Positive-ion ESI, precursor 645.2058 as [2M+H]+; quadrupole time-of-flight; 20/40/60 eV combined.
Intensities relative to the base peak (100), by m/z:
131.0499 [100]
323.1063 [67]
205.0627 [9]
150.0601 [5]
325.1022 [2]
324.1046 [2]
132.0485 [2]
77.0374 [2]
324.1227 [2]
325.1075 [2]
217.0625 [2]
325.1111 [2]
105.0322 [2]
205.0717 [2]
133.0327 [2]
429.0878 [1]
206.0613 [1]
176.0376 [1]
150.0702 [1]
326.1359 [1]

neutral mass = 322.0987
precursor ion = C30H37N4O8S2+
diagnostic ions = 77.0374 = phenyl
formula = C15H18N2O4S
rdbe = 8
smiles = O=C(NCc1cc2ccccc2o1)NCC1CCS(=O)(=O)C1
